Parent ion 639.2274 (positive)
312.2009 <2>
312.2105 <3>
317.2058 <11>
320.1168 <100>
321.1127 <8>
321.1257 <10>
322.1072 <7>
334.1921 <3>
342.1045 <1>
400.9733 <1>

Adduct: [2M+H]+
Formula: C14H17N5O2S
Instrument: Bruker timsTOF Pro 2
Collision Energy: 20 eV
